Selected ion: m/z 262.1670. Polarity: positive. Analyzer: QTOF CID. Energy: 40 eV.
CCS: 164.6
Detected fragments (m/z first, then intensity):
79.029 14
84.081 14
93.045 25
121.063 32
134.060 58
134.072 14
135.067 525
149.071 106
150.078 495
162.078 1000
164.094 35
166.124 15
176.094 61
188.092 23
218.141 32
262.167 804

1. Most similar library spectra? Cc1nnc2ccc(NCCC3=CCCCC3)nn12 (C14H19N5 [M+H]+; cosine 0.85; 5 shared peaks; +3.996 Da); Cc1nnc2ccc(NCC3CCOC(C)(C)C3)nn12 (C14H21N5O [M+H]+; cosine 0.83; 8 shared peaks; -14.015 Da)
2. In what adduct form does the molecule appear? [M+H]+
3. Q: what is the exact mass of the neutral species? 261.1590
4. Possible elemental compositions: C13H19N5O (+2.9 ppm), C11H24N3O2P (-3.4 ppm), C12H24ClN3O (-4.1 ppm), C13H27NS2 (+4.7 ppm), C8H19F4N5 (+7.9 ppm); 8 CHNOPSFCl formulas within 10 ppm
5. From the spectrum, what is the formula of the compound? C13H19N5O
6. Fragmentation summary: 162.078 C7H8N5+, 150.078 C6H8N5+, 135.067 C6H7N4+
7. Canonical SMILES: Cc1nnc2ccc(NCC3CC(C)OC3C)nn12
